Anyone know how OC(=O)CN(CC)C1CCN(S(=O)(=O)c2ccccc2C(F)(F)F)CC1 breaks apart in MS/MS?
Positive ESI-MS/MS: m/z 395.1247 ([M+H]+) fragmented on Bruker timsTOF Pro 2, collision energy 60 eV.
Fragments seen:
218.009[0.13];208.988[0.04] "C7H4F3O2S+";165.996[0.09];145.027[1.00] "C7H4F3+";135.048[0.15];134.041[0.07];130.040[0.05];127.036[0.04] "C7H5F2+";102.034[0.19];95.029[0.02];83.073[0.03] "C5H9N+";82.065[0.03] "C5H8N+"
